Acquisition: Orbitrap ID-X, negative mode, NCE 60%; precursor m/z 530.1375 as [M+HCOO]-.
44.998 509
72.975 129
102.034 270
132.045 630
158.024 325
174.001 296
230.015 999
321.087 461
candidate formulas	C21H24N7O3PS (-1.2 ppm), C18H26ClF6NO5 (-2.2 ppm), C19H33ClNO7PS (-2.2 ppm), C22H21ClFN7O3 (+3.0 ppm), C27H23N3O4S (-3.4 ppm); 178 CHNOPSFCl formulas within 5 ppm
formula	C27H23N3O4S
fragments	132.045 C8H6NO-; 72.975 C2HOS-
smiles	COc1cccc(Cn2c(SCC(=O)NCc3ccccc3)nc3c(oc4ccccc43)c2=O)c1
